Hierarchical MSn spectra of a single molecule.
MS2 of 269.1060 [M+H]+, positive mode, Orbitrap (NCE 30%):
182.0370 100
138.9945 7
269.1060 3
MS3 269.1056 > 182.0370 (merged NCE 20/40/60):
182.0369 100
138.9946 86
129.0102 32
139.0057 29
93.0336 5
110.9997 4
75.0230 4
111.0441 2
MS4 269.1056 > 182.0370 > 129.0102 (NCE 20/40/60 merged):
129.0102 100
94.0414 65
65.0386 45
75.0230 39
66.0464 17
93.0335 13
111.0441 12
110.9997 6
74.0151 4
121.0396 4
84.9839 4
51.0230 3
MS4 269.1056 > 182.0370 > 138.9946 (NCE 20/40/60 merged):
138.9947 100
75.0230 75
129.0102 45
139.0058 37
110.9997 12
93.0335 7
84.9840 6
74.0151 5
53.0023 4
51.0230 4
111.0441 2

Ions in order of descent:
C13H18ClN2O2+ -(C4H9NO)-> C9H9ClNO+ -(C3H3N)-> C6H6ClO+
C13H18ClN2O2+ -(C4H9NO)-> C9H9ClNO+ -(C2H5N)-> C7H4ClO+
Q: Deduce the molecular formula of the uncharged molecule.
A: C13H17ClN2O2
Q: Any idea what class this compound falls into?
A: Benzene and substituted derivatives / Benzoic acids and derivatives
Q: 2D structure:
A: O=C(NCCN1CCOCC1)c1ccc(Cl)cc1
Q: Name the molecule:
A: moclobemide
